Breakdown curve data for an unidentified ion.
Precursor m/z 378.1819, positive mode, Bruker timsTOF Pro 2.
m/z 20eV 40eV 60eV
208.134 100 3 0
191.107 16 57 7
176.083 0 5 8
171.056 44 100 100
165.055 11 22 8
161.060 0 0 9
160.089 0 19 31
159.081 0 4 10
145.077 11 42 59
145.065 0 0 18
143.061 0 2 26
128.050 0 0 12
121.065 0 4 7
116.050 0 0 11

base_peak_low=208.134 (C12H18NO2+); base_peak_high=171.056 (C10H7N2O+)
adduct: [M+H]+
fragments: 208.134 C12H18NO2+; 191.107 C12H15O2+; 171.056 C10H7N2O+; 160.089 C9H10N3+; 145.077 C9H9N2+; 145.065 C10H9O+; 143.061 C9H7N2+; 128.050 C9H6N+
formula: C22H23N3O3
smiles: COc1ccc(C2CCCN2C(=O)Nc2cccc3cccnc23)cc1OC
